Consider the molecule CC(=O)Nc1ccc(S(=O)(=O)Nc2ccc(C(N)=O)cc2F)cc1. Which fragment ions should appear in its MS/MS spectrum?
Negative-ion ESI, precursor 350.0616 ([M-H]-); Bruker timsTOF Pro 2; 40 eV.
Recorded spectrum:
• (107.038;7)
• (110.041;14)
• (132.033;22)
• (133.053;54)
• (149.049;12)
• (150.057;7)
• (152.039;63)
• (153.047;100)
• (180.069;7)
• (223.075;19)
• (223.088;8)
• (243.081;23)
• (243.095;13)
• (264.037;10)
• (266.093;8)
• (268.090;7)
• (286.100;27)
• (308.051;9)
• (332.051;15)
• (350.062;70)
